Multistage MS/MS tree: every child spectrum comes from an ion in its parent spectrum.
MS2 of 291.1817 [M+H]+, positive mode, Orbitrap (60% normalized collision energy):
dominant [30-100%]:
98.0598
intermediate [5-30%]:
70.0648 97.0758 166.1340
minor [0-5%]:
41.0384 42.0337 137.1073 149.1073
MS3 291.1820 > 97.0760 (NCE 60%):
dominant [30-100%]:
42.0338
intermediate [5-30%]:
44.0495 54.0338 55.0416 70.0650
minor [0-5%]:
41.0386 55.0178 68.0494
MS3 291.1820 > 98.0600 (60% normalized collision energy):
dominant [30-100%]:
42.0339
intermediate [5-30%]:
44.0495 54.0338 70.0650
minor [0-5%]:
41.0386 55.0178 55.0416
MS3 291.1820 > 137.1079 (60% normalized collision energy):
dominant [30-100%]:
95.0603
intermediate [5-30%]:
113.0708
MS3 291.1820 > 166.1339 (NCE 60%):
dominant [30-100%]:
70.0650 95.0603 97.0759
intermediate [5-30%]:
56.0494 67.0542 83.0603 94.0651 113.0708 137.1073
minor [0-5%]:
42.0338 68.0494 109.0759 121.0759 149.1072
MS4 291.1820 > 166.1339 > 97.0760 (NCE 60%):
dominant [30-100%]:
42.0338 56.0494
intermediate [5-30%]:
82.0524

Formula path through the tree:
C15H23N4O2+ -(C10H14N2O2)-> C5H9N2+
C15H23N4O2+ -(C10H15N3O)-> C5H8NO+
C15H23N4O2+ -(C7H10N2O2)-> C8H13N2+
C15H23N4O2+ -(C6H7NO2)-> C9H16N3+ -(C4H7N)-> C5H9N2+
1. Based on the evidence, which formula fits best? C15H22N4O2
2. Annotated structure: Cc1cc(C2CCCN(C(=O)C3CCC(=O)N3C)C2)n[nH]1
